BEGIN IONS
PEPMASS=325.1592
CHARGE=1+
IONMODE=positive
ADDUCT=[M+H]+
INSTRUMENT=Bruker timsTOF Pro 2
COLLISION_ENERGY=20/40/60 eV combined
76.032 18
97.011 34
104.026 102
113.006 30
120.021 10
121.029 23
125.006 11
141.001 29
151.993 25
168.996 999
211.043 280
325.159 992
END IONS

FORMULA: C16H24N2O3S
SMILES: CCCS(=O)(=O)c1ccccc1C(=O)N1CCN(C)CC1C
NAME: 2,4-dimethyl-1-[2-(propane-1-sulfonyl)benzoyl]piperazine
